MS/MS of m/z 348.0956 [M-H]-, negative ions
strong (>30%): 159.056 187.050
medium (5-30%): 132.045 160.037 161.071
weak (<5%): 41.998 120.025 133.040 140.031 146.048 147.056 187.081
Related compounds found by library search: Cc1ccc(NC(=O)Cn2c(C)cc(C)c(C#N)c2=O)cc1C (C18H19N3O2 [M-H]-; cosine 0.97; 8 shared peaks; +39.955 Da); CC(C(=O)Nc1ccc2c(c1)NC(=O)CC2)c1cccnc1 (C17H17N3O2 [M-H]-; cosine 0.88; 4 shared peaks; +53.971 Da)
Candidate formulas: C10H11F4N9O (+1.7 ppm), C12H17F2N5O3S (+2.5 ppm), C17H14F3N3O2 (-2.7 ppm), C16H20N3O2PS (+4.3 ppm); 44 CHNOPSFCl formulas within 5 ppm
Assigned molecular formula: C17H14F3N3O2
Fragment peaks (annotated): 187.050 C10H7N2O2-, 160.037 C7H5F3N-, 159.056 C9H7N2O-
Diagnostic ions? 41.998 = cyanate
Structure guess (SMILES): Cc1cc(C)n(CC(=O)Nc2ccccc2C(F)(F)F)c(=O)c1C#N
Instrument: Orbitrap ID-X
CE: 60% (normalized)
